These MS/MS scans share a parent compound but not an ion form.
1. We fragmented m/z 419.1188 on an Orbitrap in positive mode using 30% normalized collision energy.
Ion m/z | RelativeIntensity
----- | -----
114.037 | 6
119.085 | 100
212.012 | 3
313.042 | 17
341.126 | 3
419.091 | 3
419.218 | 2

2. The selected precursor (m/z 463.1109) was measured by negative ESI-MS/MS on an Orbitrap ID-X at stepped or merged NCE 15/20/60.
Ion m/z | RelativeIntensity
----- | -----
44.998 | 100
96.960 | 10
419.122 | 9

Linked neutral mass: 418.1115 from 419.1188 as [M+H]+; 418.1127 from 463.1109 as [M+HCOO]-
formula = C19H22N4O3S2
fragments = from the [M+H]+ precursor, 313.042 C11H13N4O3S2+; 119.085 C9H11+
smiles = Cc1ccc(C)c(Cn2nc3ccc(S(=O)(=O)N4CCSCC4)cn3c2=O)c1
